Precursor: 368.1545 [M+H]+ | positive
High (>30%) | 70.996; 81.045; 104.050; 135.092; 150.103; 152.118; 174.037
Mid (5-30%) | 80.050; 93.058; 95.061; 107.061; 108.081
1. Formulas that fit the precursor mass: C19H21N5OS (+1.5 ppm), C8H24ClF2N9OS (-2.4 ppm), C24H18FN3 (-3.4 ppm), C12H24F3NO8 (+5.0 ppm), C9H22F4N7O2P (-9.9 ppm); 75 CHNOPSFCl formulas within 10 ppm
2. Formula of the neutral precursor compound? C19H21N5OS
3. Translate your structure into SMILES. O=C(NCc1csc(-c2ccccc2)n1)N1CCC(c2ccn[nH]2)CC1
4. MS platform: Bruker timsTOF Pro 2
5. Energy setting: 60 eV
6. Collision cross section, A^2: 191.5
